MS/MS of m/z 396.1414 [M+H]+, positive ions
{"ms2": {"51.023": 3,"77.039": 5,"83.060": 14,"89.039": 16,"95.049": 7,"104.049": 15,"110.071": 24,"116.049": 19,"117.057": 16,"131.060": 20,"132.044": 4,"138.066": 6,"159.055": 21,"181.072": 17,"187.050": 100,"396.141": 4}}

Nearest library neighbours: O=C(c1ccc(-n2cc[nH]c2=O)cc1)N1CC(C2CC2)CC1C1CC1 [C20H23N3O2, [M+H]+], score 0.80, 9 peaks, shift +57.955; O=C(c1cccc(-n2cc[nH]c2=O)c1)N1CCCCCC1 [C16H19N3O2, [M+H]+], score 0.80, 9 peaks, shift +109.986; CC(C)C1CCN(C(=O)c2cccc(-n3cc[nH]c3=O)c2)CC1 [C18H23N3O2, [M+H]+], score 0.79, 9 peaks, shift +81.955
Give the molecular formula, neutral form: C18H17N7O4
Putative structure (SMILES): Cn1ccnc1C1(CNC(=O)c2ccc(-n3cc[nH]c3=O)cc2)NC(=O)NC1=O
Instrument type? Orbitrap ID-X, MSn scans merged into one pseudo-MS2
Which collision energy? stepped or merged NCE 20/30/40/60
